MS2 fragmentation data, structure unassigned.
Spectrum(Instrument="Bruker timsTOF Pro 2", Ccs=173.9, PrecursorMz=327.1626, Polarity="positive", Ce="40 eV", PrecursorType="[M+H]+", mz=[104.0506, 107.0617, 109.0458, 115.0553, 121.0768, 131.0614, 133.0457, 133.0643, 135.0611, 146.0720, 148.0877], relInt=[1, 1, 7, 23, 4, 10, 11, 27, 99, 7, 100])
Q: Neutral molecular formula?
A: C18H19FN4O
Q: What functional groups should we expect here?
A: amide; aniline nitrogen; benzene ring; pyrrolidine; aryl fluoride
Q: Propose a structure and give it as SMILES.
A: Nc1ccc(C2CCCN2C(=O)C2(c3ccccc3F)CC2)nn1
